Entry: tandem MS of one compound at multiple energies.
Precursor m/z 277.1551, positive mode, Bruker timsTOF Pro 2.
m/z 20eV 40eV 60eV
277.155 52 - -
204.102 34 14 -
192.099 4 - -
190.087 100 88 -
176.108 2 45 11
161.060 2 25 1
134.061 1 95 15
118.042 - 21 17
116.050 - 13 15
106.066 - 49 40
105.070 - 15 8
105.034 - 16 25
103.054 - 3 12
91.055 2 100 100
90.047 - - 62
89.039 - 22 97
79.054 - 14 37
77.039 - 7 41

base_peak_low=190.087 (C11H12NO2+); base_peak_high=91.055 (C7H7+)
- Precursor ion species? [M+H]+
- Fragment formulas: 204.102 C12H14NO2+; 190.087 C11H12NO2+; 176.108 C11H14NO+; 161.060 C10H9O2+; 134.061 C8H8NO+; 118.042 C8H6O+; 116.050 C8H6N+; 106.066 C7H8N+
- Empirical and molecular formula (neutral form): C15H20N2O3
- Canonical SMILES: CCC(=O)NCc1ccc(C(=O)N2CCOCC2)cc1
